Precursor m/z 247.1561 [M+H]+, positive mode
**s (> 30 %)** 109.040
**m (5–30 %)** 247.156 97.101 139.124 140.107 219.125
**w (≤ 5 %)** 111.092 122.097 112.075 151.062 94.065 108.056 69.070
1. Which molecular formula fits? C13H18N4O
2. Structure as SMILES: CCC1(c2noc(-c3cc(C)[nH]n3)n2)CCCC1
3. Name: 3-(1-ethylcyclopentyl)-5-(5-methyl-1H-pyrazol-3-yl)-1,2,4-oxadiazole
4. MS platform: Bruker timsTOF Pro 2
5. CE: stepped 20/40/60 eV
6. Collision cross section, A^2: 157.1
